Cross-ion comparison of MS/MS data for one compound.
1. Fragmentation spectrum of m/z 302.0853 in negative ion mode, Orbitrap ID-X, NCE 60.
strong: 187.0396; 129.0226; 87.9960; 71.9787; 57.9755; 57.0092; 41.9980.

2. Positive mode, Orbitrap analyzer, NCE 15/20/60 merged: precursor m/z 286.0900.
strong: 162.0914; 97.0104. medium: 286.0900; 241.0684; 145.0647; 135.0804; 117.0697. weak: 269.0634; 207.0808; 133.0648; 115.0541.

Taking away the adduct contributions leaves 303.0926 from 302.0853 as [M-H]-; 303.0933 from 286.0900 as [M+H-H2O]+.
Suggest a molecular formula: C16H17NO3S. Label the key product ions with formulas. from the [M+H-H2O]+ precursor, 241.0684 C15H13OS+; 162.0914 C10H12NO+; 145.0647 C10H9O+; 117.0697 C9H9+; 97.0104 C5H5S+. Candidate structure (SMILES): O=C(Cc1ccsc1)NCC(O)c1ccc2c(c1)CCO2.
